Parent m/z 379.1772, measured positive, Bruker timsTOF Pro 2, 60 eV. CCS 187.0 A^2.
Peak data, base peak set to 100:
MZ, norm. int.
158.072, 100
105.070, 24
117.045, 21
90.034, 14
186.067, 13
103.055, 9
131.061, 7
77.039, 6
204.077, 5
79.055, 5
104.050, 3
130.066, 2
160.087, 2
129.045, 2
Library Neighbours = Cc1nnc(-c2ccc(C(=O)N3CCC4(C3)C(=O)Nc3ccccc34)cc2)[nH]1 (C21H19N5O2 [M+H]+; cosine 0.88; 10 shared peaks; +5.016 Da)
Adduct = [M+H]+
Neutral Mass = 378.1692
Formula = C21H22N4O3
Fragments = 186.067 C10H8N3O+; 158.072 C9H8N3+; 105.070 C8H9+; 103.055 C8H7+; 77.039 C6H5+
Smiles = Cc1nc(-c2cccc(C(=O)OC(C)C(=O)NC(C)c3ccccc3)c2)n[nH]1
Name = 1-[(1-phenylethyl)carbamoyl]ethyl 3-(5-methyl-1H-1,2,4-triazol-3-yl)benzoate
